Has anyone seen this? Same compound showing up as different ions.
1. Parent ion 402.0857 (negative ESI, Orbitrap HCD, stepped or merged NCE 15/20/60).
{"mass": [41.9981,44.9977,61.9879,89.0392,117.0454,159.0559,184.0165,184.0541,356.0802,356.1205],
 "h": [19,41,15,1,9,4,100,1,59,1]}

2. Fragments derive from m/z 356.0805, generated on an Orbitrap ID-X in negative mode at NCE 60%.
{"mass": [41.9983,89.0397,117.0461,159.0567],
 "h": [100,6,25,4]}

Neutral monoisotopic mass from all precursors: 357.0875 from 402.0857 as [M+HCOO]-, 357.0878 from 356.0805 as [M-H]-.
FORMULA	C18H16ClN3O3
FRAGMENTS	from the [M-H]- precursor, 159.0567 C9H7N2O-; 117.0461 C7H5N2-; 89.0397 C7H5-; 41.9983 CNO-
SMILES	COc1cc(Cl)cc(C(=O)NCCc2nnc(-c3ccccc3)o2)c1
